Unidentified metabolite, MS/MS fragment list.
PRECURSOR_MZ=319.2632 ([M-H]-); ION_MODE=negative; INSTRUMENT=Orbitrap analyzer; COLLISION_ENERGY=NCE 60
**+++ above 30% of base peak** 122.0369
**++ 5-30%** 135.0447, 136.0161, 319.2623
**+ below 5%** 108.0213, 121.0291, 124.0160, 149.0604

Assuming [M-H]-, what neutral mass results? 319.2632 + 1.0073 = 320.2705 Da.
At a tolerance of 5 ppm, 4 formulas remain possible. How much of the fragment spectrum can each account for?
C16H37ClN4 -0.6 ppm, 0%
C14H33FN6O +1.5 ppm, 0%
C21H36O2 -3.3 ppm, 93%
C19H35F3 +4.3 ppm, 0%
m/z 122.0369 fits C7H6O2- from C21H36O2 but has no sub-formula in C19H35F3.
best_formula=C21H36O2 ppm_error=-3.3 rdbe=4
With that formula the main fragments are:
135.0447 C8H7O2-, loss of C13H28
122.0369 C7H6O2-, loss of C14H29
Fragmentation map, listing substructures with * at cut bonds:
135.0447 *CCc1cccc(O)c1O
122.0369 *Cc1cccc(O)c1O
Top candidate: 3-Pentadecylcatechol, C21H36O2, SMILES CCCCCCCCCCCCCCCc1cccc(O)c1O
NPClassifier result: Polyketides > Aromatic polyketides > Catechols with side chains
Genus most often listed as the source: Gluta
